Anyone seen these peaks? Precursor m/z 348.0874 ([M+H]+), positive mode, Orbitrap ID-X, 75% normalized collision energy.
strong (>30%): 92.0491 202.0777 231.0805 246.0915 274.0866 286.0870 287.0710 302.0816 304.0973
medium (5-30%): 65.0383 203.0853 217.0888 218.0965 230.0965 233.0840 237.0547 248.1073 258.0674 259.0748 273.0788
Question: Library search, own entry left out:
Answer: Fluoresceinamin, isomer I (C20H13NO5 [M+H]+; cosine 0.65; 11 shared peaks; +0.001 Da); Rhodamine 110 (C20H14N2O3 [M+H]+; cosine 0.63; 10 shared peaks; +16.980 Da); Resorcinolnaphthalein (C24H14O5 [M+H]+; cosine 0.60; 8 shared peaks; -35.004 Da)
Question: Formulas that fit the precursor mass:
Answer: C21H17NS2 (-0.3 ppm), C14H19Cl2N3O3 (-0.6 ppm), C20H13NO5 (+2.2 ppm), C10H14FN7O4S (-3.1 ppm); 45 CHNOPSFCl formulas within 5 ppm
Question: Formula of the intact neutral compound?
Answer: C20H13NO5
Question: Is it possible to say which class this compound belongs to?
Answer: Organoheterocyclic compounds > Benzopyrans > 1-benzopyrans
Question: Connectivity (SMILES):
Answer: Nc1ccc2c(c1)C(=O)OC21c2ccc(O)cc2Oc2cc(O)ccc21
Question: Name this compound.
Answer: 5-Aminofluorescein
